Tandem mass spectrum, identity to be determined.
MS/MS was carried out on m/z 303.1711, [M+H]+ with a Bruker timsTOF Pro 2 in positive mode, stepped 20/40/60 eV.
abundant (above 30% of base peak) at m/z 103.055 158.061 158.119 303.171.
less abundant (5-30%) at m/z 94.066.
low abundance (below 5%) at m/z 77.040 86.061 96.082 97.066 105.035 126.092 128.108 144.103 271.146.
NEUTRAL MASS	302.1630
PRECURSOR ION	C17H23N2O3+
FORMULA	C17H22N2O3
RDBE	8
SMILES	COCC1CC(OC)CN1Cc1ncc(-c2ccccc2)o1
NAME	2-{[(2S,4R)-4-methoxy-2-(methoxymethyl)pyrrolidin-1-yl]methyl}-5-phenyl-1,3-oxazole
